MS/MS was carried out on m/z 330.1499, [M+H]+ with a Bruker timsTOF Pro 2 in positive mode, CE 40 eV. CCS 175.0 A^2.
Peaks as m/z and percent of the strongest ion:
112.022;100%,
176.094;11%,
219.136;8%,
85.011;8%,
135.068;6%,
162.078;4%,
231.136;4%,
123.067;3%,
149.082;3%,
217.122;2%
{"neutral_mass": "329.1423", "formula": "C15H19N7S", "groups": "tertiary amine, aniline nitrogen, piperazine, thiazole", "smiles": "C1CN(Cc2scnc2C)CCN1c1cncc2nc(C)nn12", "name": "1-[(4-methyl-1,3-thiazol-5-yl)methyl]-4-{2-methyl-[1,2,4]triazolo[1,5-a]pyrazin-5-yl}piperazine"}
